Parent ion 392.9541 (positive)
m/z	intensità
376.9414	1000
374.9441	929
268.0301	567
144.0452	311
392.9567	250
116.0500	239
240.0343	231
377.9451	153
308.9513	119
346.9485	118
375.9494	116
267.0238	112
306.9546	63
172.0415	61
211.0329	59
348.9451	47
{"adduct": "[M+H]+", "formula": "C15H9BrN2O4S", "fragments": "374.9441 C15H8BrN2O3S+; 346.9485 C14H8BrN2O2S+; 268.0301 C14H8N2O2S+", "groups": "carboxylic acid, phenol, benzene ring, thiophene, pyrimidine, aryl bromide", "smiles": "O=C(O)c1cc(C=Cc2nc3sc(Br)cc3c(=O)[nH]2)ccc1O", "name": "5-(2-{6-bromo-4-oxo-3H,4H-thieno[2,3-d]pyrimidin-2-yl}ethenyl)-2-hydroxybenzoic acid", "instrument": "Bruker timsTOF Pro 2", "collision_energy": "20/40/60 eV combined", "ccs": "176.0"}
